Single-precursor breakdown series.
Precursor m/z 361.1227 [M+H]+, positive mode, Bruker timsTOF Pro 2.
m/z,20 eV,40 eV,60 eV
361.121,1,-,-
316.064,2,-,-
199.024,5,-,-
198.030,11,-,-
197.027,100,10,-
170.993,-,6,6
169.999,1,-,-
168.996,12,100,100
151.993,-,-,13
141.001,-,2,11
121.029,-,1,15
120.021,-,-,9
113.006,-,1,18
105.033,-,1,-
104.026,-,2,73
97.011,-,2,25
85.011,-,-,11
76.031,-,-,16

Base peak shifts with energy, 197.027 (C9H9O3S+) first, then 168.996 (C7H5O3S+) at the top of the ramp.
Exercise: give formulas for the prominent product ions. 197.027 C9H9O3S+; 168.996 C7H5O3S+; 151.993 C7H4O2S+; 141.001 C6H5O2S+; 113.006 C5H5OS+; 104.026 C7H4O+; 97.011 C5H5S+; 76.031 C6H4+. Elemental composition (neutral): C18H20N2O4S. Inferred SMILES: CCNC(=O)c1cccc(NC(=O)c2ccccc2S(=O)(=O)CC)c1.
